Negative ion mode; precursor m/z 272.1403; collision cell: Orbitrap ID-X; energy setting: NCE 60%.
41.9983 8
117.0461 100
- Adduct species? [M-H]-
- Neutral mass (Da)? 273.1477
- Possible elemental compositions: C15H19N3O2 (-0.6 ppm), C7H21ClFN7O (-1.6 ppm), C10H20ClN7 (+2.6 ppm), C12H20FN3O3 (-4.7 ppm); 8 CHNOPSFCl formulas within 5 ppm
- Which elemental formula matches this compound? C15H19N3O2
- Which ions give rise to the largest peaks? 117.0461 C7H5N2-; 41.9983 CNO-
- 2D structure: O=C(NCC(O)C1CCCC1)c1cc2cccnc2[nH]1
